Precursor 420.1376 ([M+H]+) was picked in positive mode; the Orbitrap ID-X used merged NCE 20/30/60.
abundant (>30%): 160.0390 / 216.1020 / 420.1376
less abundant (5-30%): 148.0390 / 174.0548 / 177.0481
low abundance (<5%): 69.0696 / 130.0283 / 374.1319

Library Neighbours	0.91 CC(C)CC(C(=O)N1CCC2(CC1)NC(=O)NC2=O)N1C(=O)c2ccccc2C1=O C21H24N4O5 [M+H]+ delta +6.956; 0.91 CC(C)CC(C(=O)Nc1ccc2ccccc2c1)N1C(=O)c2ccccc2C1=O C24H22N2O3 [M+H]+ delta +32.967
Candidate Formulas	C23H21N3O3S (-0.1 ppm), C13H27FN3O7PS (+2.8 ppm), C13H22N7O7P (-3.6 ppm), C14H22ClN7O6 (-4.0 ppm), C13H22FN9O2S2 (-4.5 ppm); 91 CHNOPSFCl formulas within 5 ppm
Formula	C23H21N3O3S
Rdbe	15
Smiles	CC(C)CC(C(=O)Nc1nc(-c2ccccc2)cs1)N1C(=O)c2ccccc2C1=O
Name	2-(1,3-dioxo-1,3-dihydro-2H-isoindol-2-yl)-4-methyl-N-(4-phenyl-1,3-thiazol-2-yl)pentanamide
